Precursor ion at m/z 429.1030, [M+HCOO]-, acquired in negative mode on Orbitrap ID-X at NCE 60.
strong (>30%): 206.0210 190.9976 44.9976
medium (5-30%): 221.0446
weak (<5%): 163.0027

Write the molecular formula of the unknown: C17H20O10. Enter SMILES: COc1cc2ccc(=O)oc2c(OC)c1OC1OC(CO)C(O)C(O)C1O. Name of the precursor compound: Calycanthoside.
